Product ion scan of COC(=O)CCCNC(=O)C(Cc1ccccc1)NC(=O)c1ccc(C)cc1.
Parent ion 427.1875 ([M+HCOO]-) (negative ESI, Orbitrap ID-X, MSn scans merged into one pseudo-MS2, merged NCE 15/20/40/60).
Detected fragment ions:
[44.9977]=6
[91.0550]=3
[116.0503]=3
[129.0580]=23
[145.0527]=10
[214.0853]=6
[264.1016]=100
[381.1813]=8
